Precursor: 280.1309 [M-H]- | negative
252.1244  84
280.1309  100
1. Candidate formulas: C13H19N3O4 (+2.2 ppm), C14H15N7 (-2.6 ppm), C12H24ClNO4 (-4.3 ppm); 9 CHNOPSFCl formulas within 5 ppm
2. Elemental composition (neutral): C14H15N7
3. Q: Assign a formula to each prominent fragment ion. 252.1244 C14H14N5-
4. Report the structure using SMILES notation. N=C(N)c1ccc(N=NNc2ccc(C(=N)N)cc2)cc1
5. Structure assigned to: Diminazene
6. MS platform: Orbitrap ID-X
7. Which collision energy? 20% (normalized)
